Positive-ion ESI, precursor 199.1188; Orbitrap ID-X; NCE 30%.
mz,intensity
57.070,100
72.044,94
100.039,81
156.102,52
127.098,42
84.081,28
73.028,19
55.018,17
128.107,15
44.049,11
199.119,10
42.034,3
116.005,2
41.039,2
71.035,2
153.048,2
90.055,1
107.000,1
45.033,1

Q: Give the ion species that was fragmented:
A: [M+H]+
Q: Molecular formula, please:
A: C8H14N4O2
Q: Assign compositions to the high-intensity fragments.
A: 127.098 C5H11N4+; 73.028 C3H5O2+; 57.070 C4H9+; 55.018 C3H3O+
Q: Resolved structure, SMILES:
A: CC(C(=O)O)n1nnnc1C(C)(C)C
